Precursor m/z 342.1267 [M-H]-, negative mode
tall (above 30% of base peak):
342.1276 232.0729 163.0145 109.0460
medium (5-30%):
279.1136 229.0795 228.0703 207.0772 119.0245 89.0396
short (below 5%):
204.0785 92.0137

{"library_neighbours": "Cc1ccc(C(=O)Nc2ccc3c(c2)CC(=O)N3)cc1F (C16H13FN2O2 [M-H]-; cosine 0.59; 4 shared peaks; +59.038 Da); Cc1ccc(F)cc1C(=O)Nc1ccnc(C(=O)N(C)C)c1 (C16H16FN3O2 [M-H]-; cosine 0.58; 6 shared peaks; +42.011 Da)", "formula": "C18H18FN3O3", "fragments": "232.0729 C11H10N3O3-, 119.0245 C6H3N2O-, 109.0460 C7H6F-", "rdbe": "11", "groups": "amide, benzene ring, pyridine, morpholine, aryl fluoride", "name": "3-fluoro-4-methyl-N-[5-(morpholine-4-carbonyl)pyridin-2-yl]benzamide", "smiles": "c1(C)ccc(C(=O)Nc2ccc(C(=O)N3CCOCC3)cn2)cc1F", "instrument": "Bruker timsTOF Pro 2", "collision_energy": "40 eV", "ccs": "190.3"}
